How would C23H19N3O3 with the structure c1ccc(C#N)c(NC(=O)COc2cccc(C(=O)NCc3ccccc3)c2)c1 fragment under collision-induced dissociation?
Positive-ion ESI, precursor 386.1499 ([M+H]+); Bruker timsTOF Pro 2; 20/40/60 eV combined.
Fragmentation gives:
-----
65.0389 = 2 <C5H5+>
91.0549 = 100 <C7H7+>
121.0292 = 5 <C7H5O2+>
195.0896 = 2
196.0758 = 2 <C13H10NO+>
205.0766 = 3 <C14H9N2+>
222.0784 = 2 <C14H10N2O+>
223.0845 = 5 <C14H11N2O+>
279.0767 = 48 <C16H11N2O3+>
369.1228 = 7 <C23H17N2O3+>
386.1501 = 23 <C23H20N3O3+>
-----
Ion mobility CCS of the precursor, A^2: 196.4
